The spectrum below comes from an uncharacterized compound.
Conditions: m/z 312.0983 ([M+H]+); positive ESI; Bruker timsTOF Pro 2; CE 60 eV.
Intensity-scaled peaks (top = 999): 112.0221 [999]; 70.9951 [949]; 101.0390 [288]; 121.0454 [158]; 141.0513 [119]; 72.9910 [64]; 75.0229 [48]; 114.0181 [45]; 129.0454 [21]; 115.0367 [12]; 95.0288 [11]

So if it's [M+H]+, the molecule itself is 312.0983 - 1.0073 = 311.0910 Da.
Taking C14H15F2N3OS from the 51 candidates at 10 ppm (+2.0 ppm error, RDBE 8).
Here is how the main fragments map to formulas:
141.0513 C8H7F2+, loss of C6H9N3OS
112.0221 C5H6NS+, loss of C9H10F2N2O
101.0390 C8H5+, loss of C6H11F2N3OS
75.0229 C6H3+, loss of C8H13F2N3OS
Each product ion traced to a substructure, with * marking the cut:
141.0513 *CCc1c(F)cccc1F
112.0221 *Cc1csc(C)n1
Record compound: 1-[2-(2,6-difluorophenyl)ethyl]-3-[(2-methyl-1,3-thiazol-4-yl)methyl]urea [C14H15F2N3OS] Cc1nc(CNC(=O)NCCc2c(F)cccc2F)cs1
